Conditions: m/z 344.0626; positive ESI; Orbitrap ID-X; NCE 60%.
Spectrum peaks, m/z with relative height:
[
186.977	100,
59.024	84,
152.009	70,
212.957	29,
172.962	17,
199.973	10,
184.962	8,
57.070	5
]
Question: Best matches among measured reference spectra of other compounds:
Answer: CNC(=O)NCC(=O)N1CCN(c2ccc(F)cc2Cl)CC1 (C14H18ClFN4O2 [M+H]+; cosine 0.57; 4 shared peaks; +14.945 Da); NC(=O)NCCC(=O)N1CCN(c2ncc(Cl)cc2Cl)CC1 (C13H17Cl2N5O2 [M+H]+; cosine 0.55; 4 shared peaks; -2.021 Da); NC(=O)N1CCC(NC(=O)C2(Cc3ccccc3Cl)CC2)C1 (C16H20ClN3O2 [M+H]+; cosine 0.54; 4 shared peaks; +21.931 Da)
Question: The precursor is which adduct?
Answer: [M+H]+
Question: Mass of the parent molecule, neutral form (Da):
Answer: 343.0558
Question: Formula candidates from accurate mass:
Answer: C14H15ClFN3O2S (-1.3 ppm), C9H15ClF5N3OS (+2.5 ppm), C16H19Cl2NOS (-3.3 ppm); 54 CHNOPSFCl formulas within 5 ppm
Question: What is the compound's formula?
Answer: C14H15ClFN3O2S
Question: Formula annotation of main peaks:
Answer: 186.977 C8H5ClFS+; 152.009 C8H5FS+; 59.024 CH3N2O+
Question: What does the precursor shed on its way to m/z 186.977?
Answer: C6H11N3O2
Question: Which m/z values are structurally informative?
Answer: 57.070 = butyl cation
Question: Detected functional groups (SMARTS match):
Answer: amide; urea; benzene ring; thiophene; aryl fluoride; aryl chloride
Question: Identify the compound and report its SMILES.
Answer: CCCCNC(=O)NNC(=O)c1sc2cc(F)ccc2c1Cl
